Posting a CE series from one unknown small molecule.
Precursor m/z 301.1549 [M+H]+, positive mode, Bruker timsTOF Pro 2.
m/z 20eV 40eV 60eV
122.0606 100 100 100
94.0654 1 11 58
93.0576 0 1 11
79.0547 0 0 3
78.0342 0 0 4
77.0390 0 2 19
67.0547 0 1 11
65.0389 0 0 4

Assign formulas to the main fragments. 122.0606 C7H8NO+; 94.0654 C6H8N+; 93.0576 C6H7N+; 77.0390 C6H5+. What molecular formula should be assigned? C17H20N2O3. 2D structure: CCOC(=O)C(NC(=O)c1[nH]c(C)cc1C)c1ccccc1. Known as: ethyl (2R)-2-[(3,5-dimethyl-1H-pyrrol-2-yl)formamido]-2-phenylacetate.
